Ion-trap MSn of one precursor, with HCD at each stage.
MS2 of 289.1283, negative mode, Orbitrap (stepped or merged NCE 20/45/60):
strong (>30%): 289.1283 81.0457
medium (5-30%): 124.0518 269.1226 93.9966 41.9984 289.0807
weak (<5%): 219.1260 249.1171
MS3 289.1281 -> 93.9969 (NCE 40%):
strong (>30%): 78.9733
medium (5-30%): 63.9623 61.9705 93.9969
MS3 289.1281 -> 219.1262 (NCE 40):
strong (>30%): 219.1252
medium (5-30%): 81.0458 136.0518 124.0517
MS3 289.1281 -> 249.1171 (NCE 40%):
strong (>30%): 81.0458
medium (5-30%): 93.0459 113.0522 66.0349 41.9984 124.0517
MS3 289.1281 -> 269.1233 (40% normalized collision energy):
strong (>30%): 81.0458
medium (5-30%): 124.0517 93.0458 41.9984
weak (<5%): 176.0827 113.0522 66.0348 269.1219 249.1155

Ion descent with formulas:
C12H16F3N4O- -(CHF3)-> C11H15N4O-
C12H16F3N4O- -(F2H2)-> C12H14FN4O-
C12H16F3N4O- -(FH)-> C12H15F2N4O-
- Give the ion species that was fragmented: [M-H]-
- Molecular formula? C12H17F3N4O
- Proposed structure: Cc1ncc(C(=O)NC2CCN(CC(F)(F)F)CC2)[nH]1
